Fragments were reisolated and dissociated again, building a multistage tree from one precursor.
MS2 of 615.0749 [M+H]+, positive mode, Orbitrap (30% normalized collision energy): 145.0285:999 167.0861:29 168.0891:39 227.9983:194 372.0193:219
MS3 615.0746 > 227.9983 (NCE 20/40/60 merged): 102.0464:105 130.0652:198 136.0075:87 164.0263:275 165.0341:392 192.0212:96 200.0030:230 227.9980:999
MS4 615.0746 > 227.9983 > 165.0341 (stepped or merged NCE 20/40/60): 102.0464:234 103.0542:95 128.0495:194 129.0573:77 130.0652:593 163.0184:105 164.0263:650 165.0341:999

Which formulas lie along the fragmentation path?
C29H25Cl2N2O7S+ -(C19H17NO6S)-> C10H8Cl2NO+ -(CClO)-> C9H8ClN+
- Molecular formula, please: C29H24Cl2N2O7S
- Molecular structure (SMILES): CS(=O)(=O)c1cccc(CC(NC(=O)c2c(Cl)cc3c(c2Cl)CCN(C(=O)c2ccc4ccoc4c2)C3)C(=O)O)c1
- What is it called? Lifitegrast
